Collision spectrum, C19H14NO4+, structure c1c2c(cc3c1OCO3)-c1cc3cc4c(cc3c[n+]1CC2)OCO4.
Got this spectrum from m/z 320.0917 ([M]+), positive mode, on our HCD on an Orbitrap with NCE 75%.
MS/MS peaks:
Product m/z|rel_int
204.0805|75
205.0882|13
219.0678|14
233.0836|15
234.0912|20
247.0625|38
248.0703|20
261.0782|33
262.0860|100
263.0940|14
276.0655|51
277.0733|67
290.0812|28
292.0971|20
305.0682|49
320.0915|35
